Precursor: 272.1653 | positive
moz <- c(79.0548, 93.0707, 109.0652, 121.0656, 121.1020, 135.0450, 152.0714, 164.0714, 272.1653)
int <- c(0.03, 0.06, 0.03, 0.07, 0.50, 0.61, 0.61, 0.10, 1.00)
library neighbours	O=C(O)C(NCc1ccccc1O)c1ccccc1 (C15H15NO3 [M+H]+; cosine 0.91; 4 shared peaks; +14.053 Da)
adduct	[M+H-H2O]+
formula	C17H23NO3
fragments	152.0714 C8H10NO2+, 135.0450 C8H7O2+, 121.1020 C9H13+
diagnostic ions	135.0450 = methylenedioxybenzyl or methoxybenzoyl
groups	amide; alcohol; methoxy; benzene ring
smiles	c1ccc(C(=O)NCCC2(O)CC3CCC2C3)cc1OC
instrument	Bruker timsTOF Pro 2
collision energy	20 eV
ccs	164.5
